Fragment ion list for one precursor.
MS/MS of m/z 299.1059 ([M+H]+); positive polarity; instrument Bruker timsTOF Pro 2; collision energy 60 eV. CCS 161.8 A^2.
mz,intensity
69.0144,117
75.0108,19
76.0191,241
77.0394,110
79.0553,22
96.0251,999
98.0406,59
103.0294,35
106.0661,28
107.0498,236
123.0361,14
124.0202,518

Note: [M+H]+ assumed; M = 299.1059 - 1.0073 = 298.0986 Da.
Taking C14H11FN6O from the 46 candidates at 10 ppm (+2.6 ppm error, RDBE 12).
The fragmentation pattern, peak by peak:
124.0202 C6H3FNO+, loss of C8H9N5
103.0294 C6H3N2+, loss of C8H9FN4O
98.0406 C5H5FN+, loss of C9H7N5O
96.0251 C5H3FN+, loss of C9H9N5O
Fragment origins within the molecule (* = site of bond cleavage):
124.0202 *C(=O)c1ccncc1F
98.0406 *c1ccncc1F
96.0251 *c1ccncc1F
Output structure O=C(Nc1ccc(Cc2nnn[nH]2)cc1)c1ccncc1F, formula C14H11FN6O.
